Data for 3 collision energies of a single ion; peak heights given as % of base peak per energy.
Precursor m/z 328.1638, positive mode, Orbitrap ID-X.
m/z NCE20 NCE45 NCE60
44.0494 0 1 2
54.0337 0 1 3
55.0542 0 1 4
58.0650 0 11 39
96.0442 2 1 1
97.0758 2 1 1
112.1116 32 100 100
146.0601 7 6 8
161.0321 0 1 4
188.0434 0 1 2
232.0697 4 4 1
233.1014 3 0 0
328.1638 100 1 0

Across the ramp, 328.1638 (C16H21F3N3O+) is the base peak at the low end and 112.1116 (C7H14N+) at the high end.
Ion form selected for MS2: [M+H]+. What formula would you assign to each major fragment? 112.1116 C7H14N+; 58.0650 C3H8N+. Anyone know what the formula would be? C16H20F3N3O. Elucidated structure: O=C(CN1CCCCCC1)NN=Cc1cccc(C(F)(F)F)c1.
